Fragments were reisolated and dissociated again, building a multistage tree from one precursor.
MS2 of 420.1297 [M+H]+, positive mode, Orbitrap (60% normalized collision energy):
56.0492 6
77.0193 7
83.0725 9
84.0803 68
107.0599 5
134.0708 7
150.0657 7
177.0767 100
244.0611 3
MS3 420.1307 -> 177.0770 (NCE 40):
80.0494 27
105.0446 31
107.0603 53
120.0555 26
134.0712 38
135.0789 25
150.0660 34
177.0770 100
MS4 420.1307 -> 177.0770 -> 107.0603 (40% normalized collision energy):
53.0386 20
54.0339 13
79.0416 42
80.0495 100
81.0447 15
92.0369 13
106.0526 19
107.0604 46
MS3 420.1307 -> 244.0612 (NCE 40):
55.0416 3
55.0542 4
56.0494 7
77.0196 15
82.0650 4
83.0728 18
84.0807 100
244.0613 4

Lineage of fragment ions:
C16H21F3N5O3S+ -(C8H12F3NO2S)-> C8H9N4O+ -(C2H2N2O)-> C6H7N2+
C16H21F3N5O3S+ -(C8H8N4O)-> C8H13F3NO2S+
Based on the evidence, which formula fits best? C16H20F3N5O3S
Inferred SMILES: Cn1cc(-c2cnc(OC3CCN(S(=O)(=O)CCC(F)(F)F)CC3)nc2)cn1
